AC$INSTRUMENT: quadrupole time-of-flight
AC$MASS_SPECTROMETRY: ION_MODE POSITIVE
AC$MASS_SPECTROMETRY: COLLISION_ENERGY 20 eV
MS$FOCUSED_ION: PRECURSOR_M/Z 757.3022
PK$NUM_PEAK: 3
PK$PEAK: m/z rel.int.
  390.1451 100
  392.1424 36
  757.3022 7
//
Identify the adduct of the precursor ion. [2M+Na]+
Proposed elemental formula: C19H26ClNO4
Formula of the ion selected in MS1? C38H52Cl2N2NaO8+
